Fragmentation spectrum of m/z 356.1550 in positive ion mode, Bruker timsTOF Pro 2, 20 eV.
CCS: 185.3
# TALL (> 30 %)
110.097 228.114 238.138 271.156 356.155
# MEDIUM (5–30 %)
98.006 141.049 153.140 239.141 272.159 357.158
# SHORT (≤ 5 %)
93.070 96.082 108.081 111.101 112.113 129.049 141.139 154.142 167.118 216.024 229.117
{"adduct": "[M+H]+", "formula": "C18H21N5OS", "groups": "amide; tertiary amine; nitrile; piperidine; thiazole", "smiles": "C(=O)(c1cc(C#N)c[nH]1)N1CCC2(CC1)CC2N(C)Cc1nccs1"}
